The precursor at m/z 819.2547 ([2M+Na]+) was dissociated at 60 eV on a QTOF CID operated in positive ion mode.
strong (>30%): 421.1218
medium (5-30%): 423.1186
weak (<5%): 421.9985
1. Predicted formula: C18H21ClF2N4O2
2. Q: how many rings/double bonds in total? 9
